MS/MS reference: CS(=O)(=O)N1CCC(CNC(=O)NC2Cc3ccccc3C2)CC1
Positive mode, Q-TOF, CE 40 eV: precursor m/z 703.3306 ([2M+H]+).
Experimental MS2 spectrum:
Major (30-100%): 193.1014
Moderate (5-30%): 134.0973 [C9H12N+] 176.0747 [C7H14NO2S+]
Minor (0-5%): 195.0961 219.0801 [C8H15N2O3S+]
